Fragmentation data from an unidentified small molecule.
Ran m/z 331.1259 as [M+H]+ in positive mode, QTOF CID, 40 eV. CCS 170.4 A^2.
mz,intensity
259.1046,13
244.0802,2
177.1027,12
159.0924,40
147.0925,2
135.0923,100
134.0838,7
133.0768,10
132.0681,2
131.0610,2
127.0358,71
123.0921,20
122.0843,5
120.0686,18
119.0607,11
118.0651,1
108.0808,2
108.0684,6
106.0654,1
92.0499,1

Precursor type [M+H]+; M(neutral) = 331.1259 - 1.0073 = 330.1186 Da.
For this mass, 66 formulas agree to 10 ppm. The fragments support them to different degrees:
C13H22N4O2S2 +0.6 ppm, 100%
C13H14N8O3 -0.8 ppm, 100%
C18H16F2N2O2 +1.9 ppm, 100%
C12H18N4O7 +3.3 ppm, 100%
In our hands C18H16F2N2O2 and C13H14N8O3 covered the product ions equally; we went with C18H16F2N2O2 (+1.9 ppm, RDBE 11).
With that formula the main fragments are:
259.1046 C15H13F2N2+, loss of C3H4O2
177.1027 C10H13N2O+, loss of C8H4F2O
134.0838 C8H10N2+, loss of C10H7F2O2
127.0358 C7H5F2+, loss of C11H12N2O2
122.0843 C7H10N2+, loss of C11H7F2O2
120.0686 C7H8N2+, loss of C11H9F2O2
119.0607 C7H7N2+, loss of C11H10F2O2
Suggested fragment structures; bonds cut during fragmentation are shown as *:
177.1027 *N1CCC(=O)N(C)c2ccccc21
127.0358 *Cc1cccc(F)c1F
The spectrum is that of 5-[2-(2,3-difluorophenyl)acetyl]-1-methyl-2,3,4,5-tetrahydro-1H-1,5-benzodiazepin-2-one, C18H16F2N2O2, SMILES CN1C(=O)CCN(C(=O)Cc2cccc(F)c2F)c2ccccc21.
